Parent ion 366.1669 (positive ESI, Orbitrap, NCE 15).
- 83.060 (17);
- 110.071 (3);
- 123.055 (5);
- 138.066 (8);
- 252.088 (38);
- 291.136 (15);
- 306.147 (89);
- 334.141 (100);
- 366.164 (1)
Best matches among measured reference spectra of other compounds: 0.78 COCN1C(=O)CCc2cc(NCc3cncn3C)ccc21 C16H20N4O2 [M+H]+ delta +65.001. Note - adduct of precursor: [M+H]+. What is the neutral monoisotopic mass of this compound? 365.1600. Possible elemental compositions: C18H19N7O2 (-1.1 ppm), C15H25F6NS (-4.3 ppm), C20H28ClNOS (+4.4 ppm), C23H24FNS (-4.7 ppm), C12H24ClN7O4 (+4.9 ppm); 39 CHNOPSFCl formulas within 5 ppm. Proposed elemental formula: C18H19N7O2.
